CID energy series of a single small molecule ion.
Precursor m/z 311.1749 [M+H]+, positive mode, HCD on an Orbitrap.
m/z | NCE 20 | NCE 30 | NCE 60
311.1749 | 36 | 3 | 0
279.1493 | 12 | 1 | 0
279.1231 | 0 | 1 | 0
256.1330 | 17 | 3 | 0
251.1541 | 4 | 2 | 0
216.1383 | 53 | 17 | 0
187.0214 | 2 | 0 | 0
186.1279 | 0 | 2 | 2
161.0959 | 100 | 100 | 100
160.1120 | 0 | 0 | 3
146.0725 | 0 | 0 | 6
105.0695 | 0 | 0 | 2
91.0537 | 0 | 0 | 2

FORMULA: C19H22N2O2
SMILES: CC(C)(C)c1ccc(C(=O)N2CC(Oc3ccncc3)C2)cc1
